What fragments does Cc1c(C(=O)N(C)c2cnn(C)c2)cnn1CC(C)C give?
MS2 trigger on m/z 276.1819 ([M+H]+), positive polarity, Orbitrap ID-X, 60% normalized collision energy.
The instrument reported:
41.0387 33, 42.0340 139, 57.0700 141, 68.0132 29, 69.0448 30, 71.0605 68, 83.0605 85, 85.0762 29, 95.0606 35, 97.0637 24
109.0400 999, 110.0716 320, 112.0873 103, 165.1031 24
